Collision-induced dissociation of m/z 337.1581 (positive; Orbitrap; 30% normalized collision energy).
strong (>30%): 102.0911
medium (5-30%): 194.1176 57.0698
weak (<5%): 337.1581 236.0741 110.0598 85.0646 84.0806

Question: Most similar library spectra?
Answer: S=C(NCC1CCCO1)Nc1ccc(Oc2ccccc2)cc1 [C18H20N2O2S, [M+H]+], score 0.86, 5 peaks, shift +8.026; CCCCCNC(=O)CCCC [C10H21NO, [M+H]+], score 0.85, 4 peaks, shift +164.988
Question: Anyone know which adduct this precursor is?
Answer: [M+H]+
Question: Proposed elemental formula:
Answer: C17H24N2O3S
Question: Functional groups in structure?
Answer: amide, aniline nitrogen, benzene ring
Question: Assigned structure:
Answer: CC(C)(C)C(=O)NC(=S)Nc1ccc(OCC2CCCO2)cc1
Question: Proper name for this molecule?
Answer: 2,2-dimethyl-N-{[4-(tetrahydrofuran-2-ylmethoxy)phenyl]carbamothioyl}propanamide
